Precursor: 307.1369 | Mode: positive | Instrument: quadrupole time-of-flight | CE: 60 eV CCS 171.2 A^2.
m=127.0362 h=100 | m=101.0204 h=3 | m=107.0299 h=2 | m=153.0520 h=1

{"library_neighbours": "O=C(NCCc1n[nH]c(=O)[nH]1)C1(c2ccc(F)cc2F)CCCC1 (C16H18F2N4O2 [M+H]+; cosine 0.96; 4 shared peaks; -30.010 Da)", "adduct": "[M+H]+", "candidate_formulas": "C10H22N6OS2 (-0.1 ppm), C15H16F2N4O (+1.3 ppm), C12H22F4O2S (+6.4 ppm), C8H21F2N4O4P (+9.1 ppm); 35 CHNOPSFCl formulas within 10 ppm", "formula": "C15H16F2N4O", "precursor_ion": "C15H17F2N4O+", "fragments": "127.0362 C7H5F2+", "groups": "amide; benzene ring; aryl fluoride", "smiles": "O=C(NCc1nnc[nH]1)C1(c2ccc(F)cc2F)CCCC1"}
